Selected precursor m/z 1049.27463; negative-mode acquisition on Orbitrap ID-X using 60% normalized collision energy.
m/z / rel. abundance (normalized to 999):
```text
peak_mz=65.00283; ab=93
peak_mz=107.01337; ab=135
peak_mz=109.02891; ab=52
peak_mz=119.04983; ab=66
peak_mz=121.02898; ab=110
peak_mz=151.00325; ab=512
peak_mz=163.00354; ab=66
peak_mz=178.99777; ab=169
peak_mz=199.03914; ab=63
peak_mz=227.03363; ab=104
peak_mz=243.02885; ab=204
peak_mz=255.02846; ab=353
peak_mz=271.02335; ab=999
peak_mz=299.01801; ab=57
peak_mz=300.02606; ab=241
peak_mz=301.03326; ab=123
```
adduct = [M-H]-
neutral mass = 1050.2852
precursor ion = C47H53O27-
diagnostic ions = 151.00325 = flavonoid A-ring RDA ion (1,3A-)
formula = C47H54O27
class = Phenylpropanoids and polyketides > Flavonoids > Flavonoid glycosides
smiles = CC1OC(OCC2OC(Oc3c(-c4ccc(O)c(O)c4)oc4cc(O)cc(O)c4c3=O)C(OC(=O)C=Cc3ccc(O)cc3)C(OC3OCC(O)C(O)C3O)C2O)C(O)C(OC2OC(CO)C(O)C(O)C2O)C1O
name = Camelliquercetiside A
